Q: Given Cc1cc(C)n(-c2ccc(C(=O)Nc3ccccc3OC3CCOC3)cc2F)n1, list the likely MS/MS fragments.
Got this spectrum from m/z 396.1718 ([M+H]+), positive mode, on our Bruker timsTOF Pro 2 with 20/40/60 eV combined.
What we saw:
strong (>30%): 217.0783 396.1726
medium (5-30%): 148.0562 189.0825 190.0903 308.1200 326.1303
weak (<5%): 150.0599 169.0761 296.1200 297.1273
Ion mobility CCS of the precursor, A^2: 186.0
